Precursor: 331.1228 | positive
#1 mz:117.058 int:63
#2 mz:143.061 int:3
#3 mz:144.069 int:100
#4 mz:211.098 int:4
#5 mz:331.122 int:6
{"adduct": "[M+H]+", "candidate_formulas": "C16H18N4O2S (+1.4 ppm), C15H23ClN2O2S (-4.1 ppm), C12H26O6S2 (-4.7 ppm), C10H21Cl2FN6O (+5.2 ppm); 66 CHNOPSFCl formulas within 10 ppm", "formula": "C16H18N4O2S", "smiles": "CCC(C)n1cnc(S(=O)(=O)Nc2ccc3ncccc3c2)c1", "instrument": "Bruker timsTOF Pro 2", "collision_energy": "40 eV", "ccs": "184.4"}
